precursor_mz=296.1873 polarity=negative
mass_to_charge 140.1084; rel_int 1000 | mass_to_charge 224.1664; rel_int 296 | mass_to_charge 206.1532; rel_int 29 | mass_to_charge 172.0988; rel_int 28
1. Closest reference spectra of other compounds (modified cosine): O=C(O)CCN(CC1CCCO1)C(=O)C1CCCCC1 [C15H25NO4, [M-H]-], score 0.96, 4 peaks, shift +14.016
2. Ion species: [M-H]-
3. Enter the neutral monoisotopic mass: 297.1940
4. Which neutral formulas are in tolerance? C16H27NO4 (+1.9 ppm), C10H28N5O3P (+5.4 ppm), C17H28FNS (+6.5 ppm), C16H28ClN3 (-8.7 ppm); 11 CHNOPSFCl formulas within 10 ppm
5. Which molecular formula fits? C16H27NO4
6. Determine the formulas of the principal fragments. 224.1664 C13H22NO2-, 140.1084 C8H14NO-
7. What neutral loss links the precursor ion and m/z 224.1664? C3H4O2
8. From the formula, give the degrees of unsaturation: 4
9. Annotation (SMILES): CC1CCCC(C(=O)N(CCC(=O)O)CC2CCCO2)C1
10. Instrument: Bruker timsTOF Pro 2
11. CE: 40 eV
12. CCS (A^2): 178.0
